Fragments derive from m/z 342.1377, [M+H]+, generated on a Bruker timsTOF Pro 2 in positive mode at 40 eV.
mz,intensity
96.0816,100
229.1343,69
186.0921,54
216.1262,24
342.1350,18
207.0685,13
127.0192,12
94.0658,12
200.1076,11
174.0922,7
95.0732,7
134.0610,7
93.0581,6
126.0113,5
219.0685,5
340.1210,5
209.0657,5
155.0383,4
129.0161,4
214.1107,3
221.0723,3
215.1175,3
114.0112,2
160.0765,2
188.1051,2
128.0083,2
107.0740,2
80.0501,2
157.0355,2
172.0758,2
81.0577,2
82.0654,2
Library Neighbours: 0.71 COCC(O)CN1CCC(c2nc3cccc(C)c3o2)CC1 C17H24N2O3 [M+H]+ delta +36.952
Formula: C19H20ClN3O
Fragments: 229.1343 C14H17N2O+; 186.0921 C12H12NO+; 96.0816 C6H10N+
Smiles: Cc1cccc2nc(C3CCN(Cc4ncccc4Cl)CC3)oc12
